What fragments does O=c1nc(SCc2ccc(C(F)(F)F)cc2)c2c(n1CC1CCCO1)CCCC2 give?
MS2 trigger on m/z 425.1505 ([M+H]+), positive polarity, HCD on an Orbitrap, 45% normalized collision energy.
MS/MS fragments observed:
{"mzs": [43.0178, 57.0698, 67.0541, 71.0490, 84.0568, 85.0647, 159.0416, 181.0432, 182.0511, 183.0590, 196.0667, 266.1087, 321.0872, 341.0932, 405.1447, 425.1512],
 "intensities": [12, 3, 7, 2, 3, 20, 100, 5, 5, 2, 4, 4, 22, 21, 4, 17]}
